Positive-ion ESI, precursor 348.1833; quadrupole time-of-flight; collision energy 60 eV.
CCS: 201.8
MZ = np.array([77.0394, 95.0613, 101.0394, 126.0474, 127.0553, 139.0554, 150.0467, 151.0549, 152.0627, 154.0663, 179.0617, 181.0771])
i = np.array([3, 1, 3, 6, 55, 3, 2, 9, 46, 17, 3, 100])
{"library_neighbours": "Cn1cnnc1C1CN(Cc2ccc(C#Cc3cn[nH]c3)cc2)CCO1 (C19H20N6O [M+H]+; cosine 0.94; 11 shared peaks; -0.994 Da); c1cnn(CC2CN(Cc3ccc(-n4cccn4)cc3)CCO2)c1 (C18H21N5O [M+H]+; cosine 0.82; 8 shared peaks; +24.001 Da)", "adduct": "[M+H]+", "candidate_formulas": "C18H26N3O2P (-0.7 ppm), C20H21N5O (+4.1 ppm), C16H27ClFN3O2 (-4.5 ppm); 37 CHNOPSFCl formulas within 10 ppm", "formula": "C20H21N5O", "diagnostic_ions": "77.0394 = phenyl", "groups": "secondary amine; benzene ring; pyrazole; alkyne", "smiles": "Cn1nccc1C1OCCC1NCc1ccc(C#Cc2cn[nH]c2)cc1"}
